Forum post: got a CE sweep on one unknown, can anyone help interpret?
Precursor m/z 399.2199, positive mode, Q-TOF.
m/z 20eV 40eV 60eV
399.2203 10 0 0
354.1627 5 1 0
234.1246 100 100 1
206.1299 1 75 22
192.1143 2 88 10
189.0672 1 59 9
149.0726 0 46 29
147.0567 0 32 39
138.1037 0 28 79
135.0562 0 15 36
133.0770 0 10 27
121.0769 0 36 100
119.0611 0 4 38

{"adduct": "[M+H]+", "formula": "C22H27FN4O2", "smiles": "CCN1C(=O)CCC(C(=O)N2CCc3cc(F)cc(C)c3C2)C1c1cnn(C)c1"}
